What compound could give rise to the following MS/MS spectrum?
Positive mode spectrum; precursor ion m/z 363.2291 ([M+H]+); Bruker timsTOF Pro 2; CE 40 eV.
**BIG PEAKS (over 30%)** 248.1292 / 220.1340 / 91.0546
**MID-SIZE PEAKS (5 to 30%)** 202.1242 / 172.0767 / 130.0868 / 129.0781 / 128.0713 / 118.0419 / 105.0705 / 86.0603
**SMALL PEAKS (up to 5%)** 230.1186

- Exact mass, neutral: 362.2206
- Precursor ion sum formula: C20H31N2O4+
- Major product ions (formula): 248.1292 C14H18NO3+; 220.1340 C13H18NO2+; 130.0868 C6H12NO2+; 118.0419 C8H6O+; 91.0546 C7H7+
- Label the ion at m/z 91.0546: C7H7+
- Precursor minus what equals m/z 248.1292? C6H13NO
- Can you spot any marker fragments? 91.0546 = benzyl/tropylium
- What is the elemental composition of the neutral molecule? C20H30N2O4
- Hydrogen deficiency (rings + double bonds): 7
- Which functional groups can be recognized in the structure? amide, alcohol, tertiary amine, benzene ring, morpholine
- Write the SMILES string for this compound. C1(C)CN(Cc2ccc(C(=O)N3CC(C)OC(CO)C3)cc2)CC(C)O1
- What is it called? (4-{4-[(2,6-dimethylmorpholin-4-yl)methyl]benzoyl}-6-methylmorpholin-2-yl)methanol
